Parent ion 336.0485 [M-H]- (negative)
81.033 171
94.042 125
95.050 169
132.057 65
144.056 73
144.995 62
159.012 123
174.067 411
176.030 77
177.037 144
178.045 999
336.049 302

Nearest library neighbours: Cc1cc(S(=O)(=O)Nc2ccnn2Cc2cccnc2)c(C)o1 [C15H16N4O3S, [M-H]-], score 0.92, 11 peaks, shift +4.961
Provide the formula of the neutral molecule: C14H15N3O3S2
Elucidated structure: Cc1cc(S(=O)(=O)Nc2ccnn2Cc2ccsc2)c(C)o1
Instrument: Bruker timsTOF Pro 2
Energy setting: 40 eV
Collision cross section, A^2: 174.0
